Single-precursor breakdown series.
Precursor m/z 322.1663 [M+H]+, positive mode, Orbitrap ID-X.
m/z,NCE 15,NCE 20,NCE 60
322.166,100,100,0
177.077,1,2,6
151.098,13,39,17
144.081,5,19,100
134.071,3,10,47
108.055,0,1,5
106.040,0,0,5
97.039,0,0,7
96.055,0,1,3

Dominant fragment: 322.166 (C18H20N5O+) at low energy, 144.081 (C10H10N+) at high energy.
fragments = 151.098 C7H11N4+, 144.081 C10H10N+, 134.071 C7H8N3+
formula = C18H19N5O
smiles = Cn1cc(CC(=O)N2CC(Nc3ncccn3)C2)c2ccccc21
